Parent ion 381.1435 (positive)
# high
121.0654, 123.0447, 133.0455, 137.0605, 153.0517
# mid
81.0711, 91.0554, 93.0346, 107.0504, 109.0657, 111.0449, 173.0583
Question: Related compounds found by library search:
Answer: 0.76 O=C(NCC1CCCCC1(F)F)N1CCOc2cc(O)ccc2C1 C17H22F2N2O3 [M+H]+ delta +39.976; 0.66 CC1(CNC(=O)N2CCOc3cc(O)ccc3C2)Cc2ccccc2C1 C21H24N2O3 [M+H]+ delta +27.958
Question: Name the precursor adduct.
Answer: [M+H]+
Question: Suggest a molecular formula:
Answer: C19H19F3N2O3
Question: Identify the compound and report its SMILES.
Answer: O=C(NCCc1ccc(C(F)(F)F)cc1)N1CCOc2cc(O)ccc2C1
Question: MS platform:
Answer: Bruker timsTOF Pro 2
Question: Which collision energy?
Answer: 60 eV
